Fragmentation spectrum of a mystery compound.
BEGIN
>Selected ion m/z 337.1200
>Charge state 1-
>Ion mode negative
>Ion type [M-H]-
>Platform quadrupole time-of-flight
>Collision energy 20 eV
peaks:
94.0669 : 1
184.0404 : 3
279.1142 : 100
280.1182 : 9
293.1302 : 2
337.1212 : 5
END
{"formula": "C19H18N2O4", "smiles": "Cc1cc(C(=O)Nc2ccc(OCC(=O)O)c3ccccc23)c(C)[nH]1", "name": "2-{[4-(2,5-dimethyl-1H-pyrrole-3-amido)naphthalen-1-yl]oxy}acetic acid"}
